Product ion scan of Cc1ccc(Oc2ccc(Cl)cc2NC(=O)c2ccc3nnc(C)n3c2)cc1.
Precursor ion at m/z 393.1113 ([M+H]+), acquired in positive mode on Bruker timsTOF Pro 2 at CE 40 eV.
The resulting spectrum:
79.0540 2
93.0447 3
107.0494 4
121.0400 12
132.0560 19
133.0639 100
160.0510 13
197.0838 3
217.0278 9
245.0350 3
285.0538 8
286.0610 7
287.0559 3
298.0630 3
393.1115 66
